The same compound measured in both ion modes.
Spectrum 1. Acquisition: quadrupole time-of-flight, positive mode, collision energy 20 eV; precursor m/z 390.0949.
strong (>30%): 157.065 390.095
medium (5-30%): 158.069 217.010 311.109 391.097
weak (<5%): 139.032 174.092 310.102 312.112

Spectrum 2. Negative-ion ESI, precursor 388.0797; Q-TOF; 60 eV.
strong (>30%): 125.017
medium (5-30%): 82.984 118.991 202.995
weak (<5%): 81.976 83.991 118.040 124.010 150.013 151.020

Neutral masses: 389.0876 from 390.0949 as [M+H]+; 389.0870 from 388.0797 as [M-H]-.
FORMULA: C18H19N3O3S2
FRAGMENTS: from the [M+H]+ precursor, 311.109 C17H17N3OS+, 157.065 C11H9O+
SMILES: CS(=O)(=O)Nc1nc2c(s1)CN(C(=O)c1ccc3c(c1)CCC=C3)CC2
